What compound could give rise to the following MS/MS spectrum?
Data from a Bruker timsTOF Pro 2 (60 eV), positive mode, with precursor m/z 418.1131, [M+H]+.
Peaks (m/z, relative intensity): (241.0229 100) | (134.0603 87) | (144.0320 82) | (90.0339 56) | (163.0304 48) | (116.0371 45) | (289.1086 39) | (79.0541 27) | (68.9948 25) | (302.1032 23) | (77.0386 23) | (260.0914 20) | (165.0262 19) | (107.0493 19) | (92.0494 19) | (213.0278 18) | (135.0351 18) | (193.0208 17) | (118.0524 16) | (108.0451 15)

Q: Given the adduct [M+H]+, what is the neutral mass? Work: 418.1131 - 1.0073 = 417.1058 Da.
Elemental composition C19H14F3N5O3 (+2.3 ppm, RDBE 14), picked from 207 formulas within 10 ppm.
MS2 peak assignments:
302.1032 C17H12N5O+, loss of C2H3F3O2
241.0229 C10H4F3N2O2+, loss of C9H11N3O
165.0262 C8H3F2N2+, loss of C11H12FN3O3
107.0493 C7H7O+, loss of C12H8F3N5O2
92.0494 C6H6N+, loss of C13H9F3N4O3
90.0339 C6H4N+, loss of C13H11F3N4O3
79.0541 C6H7+, loss of C13H8F3N5O3
77.0386 C6H5+, loss of C13H10F3N5O3; phenyl
68.9948 CF3+, loss of C18H15N5O3
Here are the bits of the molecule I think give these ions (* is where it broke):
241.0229 *C(=O)c1cccc(-c2noc(C(F)(F)F)n2)c1
107.0493 *C(=O)c1cccc(*)c1
79.0541 *c1cccc(*)c1
77.0386 *c1cccc(*)c1
Taken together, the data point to Cc1ccc(-c2n[nH]c(NC(=O)c3cccc(-c4noc(C(F)(F)F)n4)c3)c2C)o1 (C19H14F3N5O3).
